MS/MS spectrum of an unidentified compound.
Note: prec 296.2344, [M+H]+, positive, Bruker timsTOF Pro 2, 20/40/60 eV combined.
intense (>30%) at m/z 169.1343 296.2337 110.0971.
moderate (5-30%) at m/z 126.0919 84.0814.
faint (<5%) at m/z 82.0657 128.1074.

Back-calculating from [M+H]+, 296.2344 - 1.0073 yields a neutral mass of 295.2271 Da.
Tolerance 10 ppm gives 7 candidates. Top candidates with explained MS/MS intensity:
C9H29N9S +1.6 ppm, 8%
C16H29N3O2 +3.9 ppm, 100%
C11H27F2N7 -8.4 ppm, 8%
C21H29N -9.7 ppm, 29%
Result: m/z 169.1343 explained (C9H17N2O+, C16H29N3O2); not explained (C21H29N).
C16H29N3O2 explains the most fragment signal, so it is taken as the formula (+3.9 ppm, 4 rings plus double bonds).
Taking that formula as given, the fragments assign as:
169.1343 C9H17N2O+, loss of C7H13NO
126.0919 C7H12NO+, loss of C9H18N2O
110.0971 C7H12N+, loss of C9H18N2O2
84.0814 C5H10N+, loss of C11H20N2O2; tetrahydropyridinium (piperidine type)
Bond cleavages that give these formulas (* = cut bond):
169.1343 *C(C)N1CCCC(NC(C)=O)C1
126.0919 *C(=O)N1CCCCCC1
110.0971 *C1CCCN(C(*)C)C1
84.0814 *C1CCCN(*)C1
The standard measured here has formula C16H29N3O2 and structure CC(=O)NC1CCCN(C(C)C(=O)N2CCCCCC2)C1.
